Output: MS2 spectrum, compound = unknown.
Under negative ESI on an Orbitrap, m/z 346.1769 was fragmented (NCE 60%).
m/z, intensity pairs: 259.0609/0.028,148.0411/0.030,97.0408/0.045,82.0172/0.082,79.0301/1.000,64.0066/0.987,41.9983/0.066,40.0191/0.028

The [M-H]- assignment implies a neutral mass of 346.1769 + 1.0073 = 347.1842 Da.
Mass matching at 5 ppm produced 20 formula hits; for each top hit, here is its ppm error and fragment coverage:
C18H25N3O4 -1.0 ppm, 100%
C13H26ClN7O2 +1.5 ppm, 99%
C12H26N7O3P +2.0 ppm, 99%
C11H25N9O2S -2.9 ppm, 100%
C11H22FN9O3 +3.5 ppm, 99%
Tied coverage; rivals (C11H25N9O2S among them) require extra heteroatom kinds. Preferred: C18H25N3O4, -1.0 ppm, RDBE 8.
Subformula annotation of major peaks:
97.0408 C4H5N2O-, loss of C14H19NO3
82.0172 C3H2N2O-, loss of C15H22NO3
79.0301 C4H3N2-, loss of C14H21NO4
64.0066 C3N2-, loss of C15H24NO4
41.9983 CNO-, loss of C17H24N2O3; cyanate
With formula C18H25N3O4, the structure that explains the spectrum is CCCCOc1ccc(C(C)NC(=O)c2cc(=O)[nH]n2C)cc1OC.
